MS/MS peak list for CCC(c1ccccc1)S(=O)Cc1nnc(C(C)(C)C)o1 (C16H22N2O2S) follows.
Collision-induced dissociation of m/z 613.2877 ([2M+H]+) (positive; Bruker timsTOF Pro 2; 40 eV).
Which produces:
(189.0705, 100) (119.0865, 30) [C9H11+] (91.0550, 11) [C7H7+] (140.0953, 8) [C7H12N2O+] (307.1472, 7) [C16H23N2O2S+] (191.0651, 6) [C10H11N2S+]
